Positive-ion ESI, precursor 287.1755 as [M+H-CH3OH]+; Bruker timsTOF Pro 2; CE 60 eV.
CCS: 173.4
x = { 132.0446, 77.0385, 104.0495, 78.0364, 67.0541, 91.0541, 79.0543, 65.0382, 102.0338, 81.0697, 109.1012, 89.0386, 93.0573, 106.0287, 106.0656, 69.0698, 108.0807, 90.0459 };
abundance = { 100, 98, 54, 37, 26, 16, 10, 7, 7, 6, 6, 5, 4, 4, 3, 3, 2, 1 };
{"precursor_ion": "C17H23N2O2+", "formula": "C18H26N2O3", "groups": "amide, methoxy, benzene ring", "smiles": "CCC1CCCC(NC(=O)C(=O)Nc2cccc(COC)c2)C1"}
